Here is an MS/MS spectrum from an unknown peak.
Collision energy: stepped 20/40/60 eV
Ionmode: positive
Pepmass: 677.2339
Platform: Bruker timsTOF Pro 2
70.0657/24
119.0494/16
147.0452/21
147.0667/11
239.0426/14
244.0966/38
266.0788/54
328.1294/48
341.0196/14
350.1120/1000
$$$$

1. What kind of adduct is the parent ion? [2M+Na]+
2. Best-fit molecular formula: C17H17N3O4
3. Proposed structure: Cc1nc(C2CCCN2C(=O)C2Cc3ccccc3C(=O)O2)no1
